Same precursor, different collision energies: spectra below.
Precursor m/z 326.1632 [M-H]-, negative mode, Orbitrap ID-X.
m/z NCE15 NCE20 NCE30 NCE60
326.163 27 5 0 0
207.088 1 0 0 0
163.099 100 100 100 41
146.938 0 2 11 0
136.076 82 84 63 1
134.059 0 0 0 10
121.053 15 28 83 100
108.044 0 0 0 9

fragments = 163.099 C8H11N4-, 134.059 C6H6N4-
formula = C17H21N5O2
smiles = C1CCN(c2ncc(NC(=O)Nc3cc(C)ccc3OC)cn2)C1
